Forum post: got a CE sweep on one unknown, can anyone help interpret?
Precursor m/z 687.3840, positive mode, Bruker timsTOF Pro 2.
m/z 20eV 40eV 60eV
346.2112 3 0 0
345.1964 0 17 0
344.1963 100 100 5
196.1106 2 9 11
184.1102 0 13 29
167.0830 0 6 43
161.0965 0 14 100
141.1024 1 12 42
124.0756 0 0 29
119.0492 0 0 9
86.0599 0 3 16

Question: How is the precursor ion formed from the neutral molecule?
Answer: [2M+H]+
Question: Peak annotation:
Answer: 344.1963 C19H26N3O3+; 167.0830 C8H11N2O2+; 86.0599 C4H8NO+
Question: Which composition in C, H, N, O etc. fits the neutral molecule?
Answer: C19H25N3O3
Question: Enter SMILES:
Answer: C1CCC(=O)N1C1CN(C(=O)NCC2CC2c2cccc(OC)c2)C1
Question: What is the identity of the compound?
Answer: rac-N-{[(1R,2R)-2-(3-methoxyphenyl)cyclopropyl]methyl}-3-(2-oxopyrrolidin-1-yl)azetidine-1-carboxamide
